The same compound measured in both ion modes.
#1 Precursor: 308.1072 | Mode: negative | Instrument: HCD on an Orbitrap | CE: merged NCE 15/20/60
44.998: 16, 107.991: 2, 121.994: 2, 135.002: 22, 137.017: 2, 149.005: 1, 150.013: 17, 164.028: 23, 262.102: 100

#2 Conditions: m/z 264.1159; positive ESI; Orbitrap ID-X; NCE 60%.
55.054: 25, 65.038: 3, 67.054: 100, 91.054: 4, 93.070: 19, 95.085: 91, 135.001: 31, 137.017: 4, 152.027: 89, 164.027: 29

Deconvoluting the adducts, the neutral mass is 263.1090 from 308.1072 as [M+HCOO]-; 263.1086 from 264.1159 as [M+H]+.
Formula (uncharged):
C13H17N3OS
Fragment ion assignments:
from the [M+H]+ precursor, 164.027 C7H6N3S+, 152.027 C6H6N3S+, 135.001 C6H3N2S+, 95.085 C7H11+, 67.054 C5H7+
Structure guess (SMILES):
OC1(CNc2ncnc3sccc23)CCCCC1
